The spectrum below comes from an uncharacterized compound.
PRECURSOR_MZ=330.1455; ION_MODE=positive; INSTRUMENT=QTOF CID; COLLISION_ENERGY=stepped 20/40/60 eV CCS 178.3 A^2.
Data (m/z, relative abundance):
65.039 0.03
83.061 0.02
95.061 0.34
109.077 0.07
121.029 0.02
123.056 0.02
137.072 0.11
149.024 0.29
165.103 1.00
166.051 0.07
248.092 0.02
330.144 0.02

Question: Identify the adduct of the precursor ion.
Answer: [M+H]+
Question: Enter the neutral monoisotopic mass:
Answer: 329.1376
Question: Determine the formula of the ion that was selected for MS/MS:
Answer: C17H20N3O4+
Question: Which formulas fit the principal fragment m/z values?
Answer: 166.051 C8H8NO3+; 165.103 C9H13N2O+; 149.024 C8H5O3+; 137.072 C7H9N2O+; 109.077 C6H9N2+; 95.061 C5H7N2+
Question: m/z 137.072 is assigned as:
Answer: C7H9N2O+
Question: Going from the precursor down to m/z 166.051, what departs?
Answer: C9H12N2O
Question: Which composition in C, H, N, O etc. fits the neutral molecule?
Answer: C17H19N3O4
Question: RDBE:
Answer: 10
Question: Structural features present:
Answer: amide; benzene ring; pyrazole
Question: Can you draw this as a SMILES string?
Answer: N(C(=O)c1cccc2c1OCO2)C1CCCOC1c1cnn(C)c1
Question: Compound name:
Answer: N-[(2R,3S)-2-(1-methyl-1H-pyrazol-4-yl)oxan-3-yl]-1,3-dioxaindane-4-carboxamide
